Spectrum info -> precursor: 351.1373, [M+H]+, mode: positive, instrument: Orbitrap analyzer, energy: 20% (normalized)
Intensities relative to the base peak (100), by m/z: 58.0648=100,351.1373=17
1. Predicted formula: C20H19ClN4
2. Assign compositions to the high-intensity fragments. 58.0648 C3H8N+
3. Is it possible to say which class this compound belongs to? Organoheterocyclic compounds > Quinolines and derivatives > Phenylquinolines
4. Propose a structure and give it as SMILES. CN(C)CCc1nnc2cc(-c3ccccc3)c3cc(Cl)ccc3n12
